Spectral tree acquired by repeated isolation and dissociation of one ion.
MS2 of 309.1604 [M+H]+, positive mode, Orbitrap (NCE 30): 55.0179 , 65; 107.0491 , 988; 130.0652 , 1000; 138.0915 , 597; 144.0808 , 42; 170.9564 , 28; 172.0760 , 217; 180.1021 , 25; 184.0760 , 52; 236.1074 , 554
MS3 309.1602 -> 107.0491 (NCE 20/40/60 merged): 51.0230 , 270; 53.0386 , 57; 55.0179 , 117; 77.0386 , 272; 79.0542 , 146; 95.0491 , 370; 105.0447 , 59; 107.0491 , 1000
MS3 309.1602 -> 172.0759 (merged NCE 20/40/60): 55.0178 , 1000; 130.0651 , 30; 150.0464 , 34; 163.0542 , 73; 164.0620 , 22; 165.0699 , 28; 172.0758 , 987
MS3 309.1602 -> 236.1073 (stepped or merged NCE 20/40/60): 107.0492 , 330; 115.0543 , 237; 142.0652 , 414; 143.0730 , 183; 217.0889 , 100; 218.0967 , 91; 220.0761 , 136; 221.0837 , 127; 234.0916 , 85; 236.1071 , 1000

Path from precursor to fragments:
C19H21N2O2+ -(C12H14N2O)-> C7H7O+
C19H21N2O2+ -(C8H11NO)-> C11H10NO+
- What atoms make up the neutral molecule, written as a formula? C19H20N2O2
- Proposed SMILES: CN(Cc1cccc(O)c1)C(=O)CCc1c[nH]c2ccccc12
